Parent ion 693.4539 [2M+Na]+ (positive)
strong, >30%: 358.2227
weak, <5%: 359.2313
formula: C17H29N5O2
instrument: Bruker timsTOF Pro 2
collision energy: 40 eV
ccs: 283.6
